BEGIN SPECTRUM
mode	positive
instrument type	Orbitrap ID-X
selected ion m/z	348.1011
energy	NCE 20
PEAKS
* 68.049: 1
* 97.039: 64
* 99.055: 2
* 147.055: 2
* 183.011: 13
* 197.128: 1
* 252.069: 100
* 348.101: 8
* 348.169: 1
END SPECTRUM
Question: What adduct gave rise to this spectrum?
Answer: [M+H]+
Question: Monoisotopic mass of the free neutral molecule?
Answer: 347.0940
Question: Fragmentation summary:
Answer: 252.069 C12H14NO3S+; 183.011 C8H7O3S+; 97.039 C4H5N2O+
Question: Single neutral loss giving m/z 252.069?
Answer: C4H4N2O
Question: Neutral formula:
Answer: C16H17N3O4S
Question: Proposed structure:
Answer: CC(=O)c1ccc(S(=O)(=O)N2CCC(Oc3ncccn3)C2)cc1
